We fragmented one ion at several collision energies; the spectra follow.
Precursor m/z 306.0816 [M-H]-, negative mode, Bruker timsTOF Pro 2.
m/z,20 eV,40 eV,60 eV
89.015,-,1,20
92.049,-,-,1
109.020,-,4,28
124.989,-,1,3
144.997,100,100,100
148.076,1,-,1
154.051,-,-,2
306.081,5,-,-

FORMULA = C15H15ClFN3O
SMILES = CCNC(=O)c1ccc(CNc2ncc(Cl)cc2F)cc1
